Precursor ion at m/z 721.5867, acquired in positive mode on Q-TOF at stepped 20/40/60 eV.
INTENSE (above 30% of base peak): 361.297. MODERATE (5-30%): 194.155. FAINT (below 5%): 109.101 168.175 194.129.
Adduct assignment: [2M+H]+. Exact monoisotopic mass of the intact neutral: 360.2889. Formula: C21H36N4O. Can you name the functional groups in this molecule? urea; pyrazole. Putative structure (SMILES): Cc1nn(C)c(C)c1CCCNC(=O)N1CCCC2(CCCCC2)CC1.
